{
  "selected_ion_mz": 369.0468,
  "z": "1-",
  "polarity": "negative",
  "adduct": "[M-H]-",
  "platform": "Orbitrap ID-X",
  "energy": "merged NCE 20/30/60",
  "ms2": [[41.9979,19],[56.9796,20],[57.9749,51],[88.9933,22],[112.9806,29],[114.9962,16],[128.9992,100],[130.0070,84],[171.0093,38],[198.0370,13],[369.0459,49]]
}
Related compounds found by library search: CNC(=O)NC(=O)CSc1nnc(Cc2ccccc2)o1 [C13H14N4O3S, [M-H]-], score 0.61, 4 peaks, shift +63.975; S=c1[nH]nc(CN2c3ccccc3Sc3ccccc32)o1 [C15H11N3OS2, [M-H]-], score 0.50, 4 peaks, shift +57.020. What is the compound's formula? C17H14N4O2S2. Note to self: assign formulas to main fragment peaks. 171.0093 C5H5N3O2S-, 130.0070 C3H4N3OS-, 114.9962 C3H3N2OS-, 112.9806 C3HN2OS-, 56.9796 C2HS-, 41.9979 CNO-. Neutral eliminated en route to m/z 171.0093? C12H8NS. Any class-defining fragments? 41.9979 = cyanate. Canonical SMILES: NC(=O)CSc1nnc(CN2c3ccccc3Sc3ccccc32)o1. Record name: 2-{[5-(10H-phenothiazin-10-ylmethyl)-1,3,4-oxadiazol-2-yl]sulfanyl}acetamide.
